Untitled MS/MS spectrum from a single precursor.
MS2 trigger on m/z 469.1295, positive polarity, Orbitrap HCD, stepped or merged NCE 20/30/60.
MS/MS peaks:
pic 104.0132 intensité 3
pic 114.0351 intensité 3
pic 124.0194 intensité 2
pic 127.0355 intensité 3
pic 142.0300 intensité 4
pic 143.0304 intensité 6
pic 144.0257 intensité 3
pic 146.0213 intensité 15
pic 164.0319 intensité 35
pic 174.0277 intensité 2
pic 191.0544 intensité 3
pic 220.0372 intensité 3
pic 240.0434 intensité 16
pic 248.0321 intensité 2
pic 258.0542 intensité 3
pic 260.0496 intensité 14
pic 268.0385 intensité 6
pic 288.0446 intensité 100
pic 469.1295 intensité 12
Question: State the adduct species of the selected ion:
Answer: [M+H]+
Question: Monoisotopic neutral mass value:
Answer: 468.1221
Question: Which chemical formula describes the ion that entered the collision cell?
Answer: C21H18F5N4O3+
Question: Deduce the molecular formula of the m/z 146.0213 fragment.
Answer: C6H3F3N+
Question: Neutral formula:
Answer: C21H17F5N4O3
Question: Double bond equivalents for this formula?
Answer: 13
Question: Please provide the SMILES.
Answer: CN1CCCn2c1cc(OCc1cc(F)c(Oc3ccc(C(F)(F)F)nc3)c(F)c1)nc2=O
Question: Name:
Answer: Lp-PLA2-IN-1
